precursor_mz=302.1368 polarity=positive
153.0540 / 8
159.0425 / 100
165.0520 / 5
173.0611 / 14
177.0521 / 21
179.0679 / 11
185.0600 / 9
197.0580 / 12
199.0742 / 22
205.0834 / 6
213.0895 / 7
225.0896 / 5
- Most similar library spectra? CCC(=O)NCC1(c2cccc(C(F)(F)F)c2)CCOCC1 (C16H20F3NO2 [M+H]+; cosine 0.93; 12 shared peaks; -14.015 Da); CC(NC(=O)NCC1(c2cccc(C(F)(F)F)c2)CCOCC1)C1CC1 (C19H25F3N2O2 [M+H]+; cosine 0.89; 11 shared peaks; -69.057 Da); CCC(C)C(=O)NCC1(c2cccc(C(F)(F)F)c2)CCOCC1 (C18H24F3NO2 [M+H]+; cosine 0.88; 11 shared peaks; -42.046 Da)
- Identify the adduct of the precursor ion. [M+H]+
- Neutral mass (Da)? 301.1290
- What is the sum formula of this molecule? C15H18F3NO2
- Fragment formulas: 213.0895 C12H12F3+, 199.0742 C13H11O2+, 197.0580 C11H8F3+, 185.0600 C12H9O2+, 159.0425 C8H6F3+
- Elucidated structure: C1CC(CNC(C)=O)(c2cccc(C(F)(F)F)c2)CCO1
- What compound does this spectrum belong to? N-({4-[3-(trifluoromethyl)phenyl]oxan-4-yl}methyl)acetamide
- Which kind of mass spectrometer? Bruker timsTOF Pro 2
- Collision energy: 40 eV
- CCS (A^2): 166.1
